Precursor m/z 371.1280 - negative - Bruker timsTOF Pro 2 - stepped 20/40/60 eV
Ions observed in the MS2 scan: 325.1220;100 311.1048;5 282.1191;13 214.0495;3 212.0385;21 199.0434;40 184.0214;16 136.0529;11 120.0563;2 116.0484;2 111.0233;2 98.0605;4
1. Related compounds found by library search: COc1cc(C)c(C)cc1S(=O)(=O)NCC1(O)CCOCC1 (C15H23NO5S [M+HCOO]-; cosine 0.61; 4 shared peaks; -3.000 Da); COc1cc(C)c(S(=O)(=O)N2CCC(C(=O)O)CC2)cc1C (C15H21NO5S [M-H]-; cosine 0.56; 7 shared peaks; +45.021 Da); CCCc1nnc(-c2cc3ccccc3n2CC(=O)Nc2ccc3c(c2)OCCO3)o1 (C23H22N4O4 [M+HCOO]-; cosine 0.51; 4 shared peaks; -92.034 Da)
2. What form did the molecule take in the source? [M+HCOO]-
3. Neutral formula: C15H22N2O4S
4. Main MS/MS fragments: 325.1220 C15H21N2O4S-, 311.1048 C14H19N2O4S-, 212.0385 C9H10NO3S-, 199.0434 C9H11O3S-, 98.0605 C5H8NO-
5. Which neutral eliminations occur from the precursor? CH2O2 (formic acid from the adduct) to 325.1220
6. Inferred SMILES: COc1c(C)cc(S(=O)(=O)N2CC(C)C(C(N)=O)C2)cc1C
